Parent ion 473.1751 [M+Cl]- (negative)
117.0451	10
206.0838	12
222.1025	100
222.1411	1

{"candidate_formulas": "C27H26N4O2 (+0.3 ppm), C24H32F2O3S (+3.8 ppm), C21H36F2O3S2 (-3.9 ppm); 75 CHNOPSFCl formulas within 5 ppm", "formula": "C27H26N4O2", "fragments": "117.0451 C7H5N2-", "smiles": "COCCn1cc(CC(=O)NC(c2ccccc2)c2nc3ccccc3[nH]2)c2ccccc21", "instrument": "Orbitrap ID-X", "collision_energy": "NCE 60"}
